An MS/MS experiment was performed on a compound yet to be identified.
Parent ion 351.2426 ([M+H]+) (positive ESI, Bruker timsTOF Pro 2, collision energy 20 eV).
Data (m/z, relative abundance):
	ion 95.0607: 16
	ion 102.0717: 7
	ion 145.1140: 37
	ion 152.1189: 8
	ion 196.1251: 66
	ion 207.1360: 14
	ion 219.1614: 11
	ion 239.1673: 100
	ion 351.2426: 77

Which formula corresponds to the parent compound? C16H27FN8. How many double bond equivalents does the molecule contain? 7. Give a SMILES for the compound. CCCn1nnnc1CN(C)CC1CC(F)CN1Cc1ccnn1C.
